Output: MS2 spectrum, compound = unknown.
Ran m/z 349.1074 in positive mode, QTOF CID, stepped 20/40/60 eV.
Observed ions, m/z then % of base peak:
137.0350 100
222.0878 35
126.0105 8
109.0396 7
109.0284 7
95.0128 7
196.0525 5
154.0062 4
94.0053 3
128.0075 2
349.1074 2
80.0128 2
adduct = [M+H]+
formula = C16H17ClN4O3
smiles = Cn1nc(C(=O)NCCCC(=O)Nc2ccc(Cl)cc2)ccc1=O
